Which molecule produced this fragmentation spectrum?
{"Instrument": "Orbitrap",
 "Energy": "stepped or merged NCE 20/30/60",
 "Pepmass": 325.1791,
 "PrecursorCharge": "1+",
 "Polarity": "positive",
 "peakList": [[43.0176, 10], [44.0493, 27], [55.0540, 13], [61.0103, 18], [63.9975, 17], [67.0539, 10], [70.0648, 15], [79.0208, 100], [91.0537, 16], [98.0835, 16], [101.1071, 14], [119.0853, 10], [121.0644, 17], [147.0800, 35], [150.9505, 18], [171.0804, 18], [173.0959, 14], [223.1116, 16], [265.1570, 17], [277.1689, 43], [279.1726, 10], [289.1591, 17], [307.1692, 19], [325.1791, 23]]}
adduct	[M+H-2H2O]+
formula	C21H28O5
name	prednisolone
smiles	CC12C=CC(=O)C=C1CCC1C2C(O)CC2(C)C1CCC2(O)C(=O)CO
